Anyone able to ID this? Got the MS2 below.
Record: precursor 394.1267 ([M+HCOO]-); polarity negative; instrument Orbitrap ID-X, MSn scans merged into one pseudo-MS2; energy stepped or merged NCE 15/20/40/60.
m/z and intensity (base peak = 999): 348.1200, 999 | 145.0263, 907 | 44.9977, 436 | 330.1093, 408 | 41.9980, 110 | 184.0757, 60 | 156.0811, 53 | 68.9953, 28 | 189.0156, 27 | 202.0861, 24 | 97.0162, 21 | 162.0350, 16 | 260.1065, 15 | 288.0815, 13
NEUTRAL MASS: 349.1290
PRECURSOR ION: C20H19F3NO4-
FRAGMENTS: 348.1200 C19H17F3NO2-; 41.9980 CNO-
NEUTRAL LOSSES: CH2O2 (formic acid from the adduct) to 348.1200
DIAGNOSTIC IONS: 41.9980 = cyanate
FORMULA: C19H18F3NO2
RDBE: 10
GROUPS: amide, alcohol, benzene ring, trifluoromethyl
SMILES: c1(C(=O)NCC2(O)CCc3ccccc3C2)ccccc1C(F)(F)F
